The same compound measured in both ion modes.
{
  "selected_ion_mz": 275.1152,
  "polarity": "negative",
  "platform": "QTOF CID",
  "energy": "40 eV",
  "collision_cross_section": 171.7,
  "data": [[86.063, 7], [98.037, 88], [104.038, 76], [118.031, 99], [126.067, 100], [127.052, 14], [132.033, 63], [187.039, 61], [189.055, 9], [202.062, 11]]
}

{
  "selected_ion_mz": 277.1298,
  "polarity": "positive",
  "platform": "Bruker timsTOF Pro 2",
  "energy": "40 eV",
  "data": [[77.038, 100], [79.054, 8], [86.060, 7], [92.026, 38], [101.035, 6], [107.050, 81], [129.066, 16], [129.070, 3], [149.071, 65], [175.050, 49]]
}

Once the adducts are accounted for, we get 276.1225 from 275.1152 as [M-H]-; 276.1225 from 277.1298 as [M+H]+.
formula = C13H16N4O3
fragments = from the [M-H]- precursor, 202.062 C10H8N3O2-; 132.033 C7H4N2O-; 98.037 C3H4N3O-; 86.063 C4H8NO-
smiles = CCNC(=O)CNc1nc(-c2cccc(OC)c2)no1
